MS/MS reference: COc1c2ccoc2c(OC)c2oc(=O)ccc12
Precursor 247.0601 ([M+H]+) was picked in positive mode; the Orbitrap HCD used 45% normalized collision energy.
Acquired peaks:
abundant [30-100%]: 217.0132 [C11H5O5+]
less abundant [5-30%]: 232.0368 [C12H8O5+], 189.0184 [C10H5O4+]
low abundance [0-5%]: 159.0067
